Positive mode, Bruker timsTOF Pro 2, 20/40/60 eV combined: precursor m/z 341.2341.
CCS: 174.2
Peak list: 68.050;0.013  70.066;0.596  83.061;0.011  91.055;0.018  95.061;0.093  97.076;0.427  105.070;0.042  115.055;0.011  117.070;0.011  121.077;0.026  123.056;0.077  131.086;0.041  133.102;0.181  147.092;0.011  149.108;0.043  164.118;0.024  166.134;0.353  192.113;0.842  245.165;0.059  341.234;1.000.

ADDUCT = [M+H]+
FORMULA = C20H28N4O
SMILES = Cc1cccc(C)c1CCNC(=O)N1CCCC1Cc1ccnn1C
